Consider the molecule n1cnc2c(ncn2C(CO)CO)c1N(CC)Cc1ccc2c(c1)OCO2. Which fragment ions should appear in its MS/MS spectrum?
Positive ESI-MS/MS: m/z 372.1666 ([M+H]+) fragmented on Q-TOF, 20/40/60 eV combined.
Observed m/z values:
-----
77.039  6.5
105.034  4.6
135.045  100.0
148.063  2.8
162.078  2.1
236.115  3.9
250.131  11.5
372.167  78.6
-----
